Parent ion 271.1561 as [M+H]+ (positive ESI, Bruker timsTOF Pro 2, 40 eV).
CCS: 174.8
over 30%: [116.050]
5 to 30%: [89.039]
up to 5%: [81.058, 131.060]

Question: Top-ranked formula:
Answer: C15H18N4O
Question: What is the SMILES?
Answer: CC(C)CCc1nnc(NCc2ccc(C#N)cc2)o1
